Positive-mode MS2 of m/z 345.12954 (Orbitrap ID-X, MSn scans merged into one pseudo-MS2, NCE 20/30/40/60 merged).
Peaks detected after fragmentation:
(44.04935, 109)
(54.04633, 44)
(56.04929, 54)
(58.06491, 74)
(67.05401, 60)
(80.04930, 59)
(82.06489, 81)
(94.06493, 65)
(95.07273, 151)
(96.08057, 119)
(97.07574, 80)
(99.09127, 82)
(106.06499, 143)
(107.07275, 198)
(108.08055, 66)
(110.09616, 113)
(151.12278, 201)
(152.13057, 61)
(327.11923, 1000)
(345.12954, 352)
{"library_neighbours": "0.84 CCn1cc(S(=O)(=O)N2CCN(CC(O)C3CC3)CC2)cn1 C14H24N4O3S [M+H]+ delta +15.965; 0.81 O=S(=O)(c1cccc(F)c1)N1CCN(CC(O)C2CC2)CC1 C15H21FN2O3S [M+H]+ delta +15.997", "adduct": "[M+H]+", "formula": "C15H24N2O3S2", "smiles": "CCc1ccc(S(=O)(=O)N2CCN(CC(O)C3CC3)CC2)s1"}
